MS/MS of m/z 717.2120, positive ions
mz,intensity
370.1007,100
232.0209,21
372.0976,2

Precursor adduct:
[2M+Na]+
Exact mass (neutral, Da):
347.1104
Based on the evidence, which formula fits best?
C17H18FN3O2S
double_bond_equivalents:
10
Instrument:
Bruker timsTOF Pro 2
Collision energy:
20/40/60 eV combined
CCS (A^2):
251.5
